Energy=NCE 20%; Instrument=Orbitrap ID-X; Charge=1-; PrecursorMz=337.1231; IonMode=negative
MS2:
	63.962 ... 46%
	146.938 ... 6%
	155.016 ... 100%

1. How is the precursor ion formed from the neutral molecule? [M-H]-
2. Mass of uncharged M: 338.1300
3. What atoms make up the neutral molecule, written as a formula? C16H22N2O4S
4. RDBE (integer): 7
5. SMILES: CC(=O)NCC(=O)N1CCC(S(=O)(=O)Cc2ccccc2)CC1
